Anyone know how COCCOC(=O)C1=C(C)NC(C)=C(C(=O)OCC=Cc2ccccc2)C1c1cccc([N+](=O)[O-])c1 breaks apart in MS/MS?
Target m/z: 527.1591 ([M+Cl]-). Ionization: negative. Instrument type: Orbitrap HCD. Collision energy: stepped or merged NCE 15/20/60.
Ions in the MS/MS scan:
• (45.9930 0.09) (NO2-)
• (92.0263 0.09)
• (122.0242 0.07) (C6H4NO2-)
• (149.0475 0.04)
• (224.0712 0.04) (C14H10NO2-)
• (237.0660 0.06) (C14H9N2O2-)
• (491.1803 1.00) (C27H27N2O7-)
